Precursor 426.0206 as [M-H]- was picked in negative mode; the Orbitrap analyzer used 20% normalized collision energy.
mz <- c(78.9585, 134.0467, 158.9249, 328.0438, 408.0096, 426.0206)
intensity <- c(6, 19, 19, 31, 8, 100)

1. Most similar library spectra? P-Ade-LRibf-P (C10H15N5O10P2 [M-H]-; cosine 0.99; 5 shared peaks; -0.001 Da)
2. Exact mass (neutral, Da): 427.0294
3. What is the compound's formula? C10H15N5O10P2
4. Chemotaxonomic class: Purine ribonucleotides
5. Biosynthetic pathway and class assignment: Carbohydrates / Nucleosides
6. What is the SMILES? Nc1ncnc2c1ncn2C1OC(COP(=O)(O)OP(=O)(O)O)C(O)C1O
7. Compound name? Adenosine 5'-diphosphate
8. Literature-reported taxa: Arabidopsis thaliana, Homo sapiens, Escherichia coli, Caenorhabditis elegans
